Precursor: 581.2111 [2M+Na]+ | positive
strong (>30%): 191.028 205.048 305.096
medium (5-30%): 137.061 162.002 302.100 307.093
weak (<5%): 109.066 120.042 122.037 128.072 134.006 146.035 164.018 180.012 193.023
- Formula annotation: C14H17NO5
- Note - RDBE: 7
- Suggested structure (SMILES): COc1ccccc1OCC(=O)N(CC(=O)O)C1CC1
- Any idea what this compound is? 2-[N-cyclopropyl-2-(2-methoxyphenoxy)acetamido]acetic acid
- Instrument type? Bruker timsTOF Pro 2
- CE: 60 eV
- CCS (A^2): 228.6
